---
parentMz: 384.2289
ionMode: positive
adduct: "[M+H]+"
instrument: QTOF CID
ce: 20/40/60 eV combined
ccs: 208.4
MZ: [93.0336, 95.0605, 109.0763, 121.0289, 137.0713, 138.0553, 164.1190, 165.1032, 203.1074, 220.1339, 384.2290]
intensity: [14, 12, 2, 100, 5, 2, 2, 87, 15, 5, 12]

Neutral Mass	383.2209
Formula	C22H29N3O3
Rdbe	10
Smiles	C1(Oc2ccc(C(=O)NC3CCCOC3c3cnn(C)c3)cc2)CCCCC1
